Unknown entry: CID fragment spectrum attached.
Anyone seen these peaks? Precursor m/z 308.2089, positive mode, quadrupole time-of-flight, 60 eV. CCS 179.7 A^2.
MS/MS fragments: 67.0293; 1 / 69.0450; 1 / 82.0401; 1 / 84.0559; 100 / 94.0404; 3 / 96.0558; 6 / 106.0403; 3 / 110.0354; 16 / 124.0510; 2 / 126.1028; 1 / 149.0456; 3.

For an [M+H]+ ion, the uncharged species has mass 308.2089 - 1.0073 = 307.2016 Da.
9 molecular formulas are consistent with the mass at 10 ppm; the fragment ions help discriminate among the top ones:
C15H25N5O2 +2.6 ppm, 100%
C10H26ClN9 +5.4 ppm, 89%
C10H23F2N9 -9.2 ppm, 80%
Chosen: C15H25N5O2. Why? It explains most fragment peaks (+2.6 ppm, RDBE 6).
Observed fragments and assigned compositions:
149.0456 C6H5N4O+, loss of C9H21NO
110.0354 C4H4N3O+, loss of C11H22N2O
106.0403 C5H4N3+, loss of C10H22N2O2
96.0558 C4H6N3+, loss of C11H20N2O2
84.0559 C3H6N3+, loss of C12H20N2O2
Structural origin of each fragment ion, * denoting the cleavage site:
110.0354 *C(=O)Nc1ccnn1*
84.0559 *Nc1ccnn1*
Formula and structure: C15H25N5O2; C1CCCC(NC(=O)NCC(=O)Nc2ccnn2C(C)C)C1
